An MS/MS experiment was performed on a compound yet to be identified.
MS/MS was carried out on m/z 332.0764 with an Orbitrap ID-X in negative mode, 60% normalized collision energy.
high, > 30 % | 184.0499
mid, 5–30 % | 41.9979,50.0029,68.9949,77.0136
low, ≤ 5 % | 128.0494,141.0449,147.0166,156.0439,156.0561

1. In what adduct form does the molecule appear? [M-H]-
2. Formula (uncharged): C15H10F3N5O
3. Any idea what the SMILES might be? O=C(Nc1ccc(-c2ccn[nH]2)cc1)c1nccc(C(F)(F)F)n1
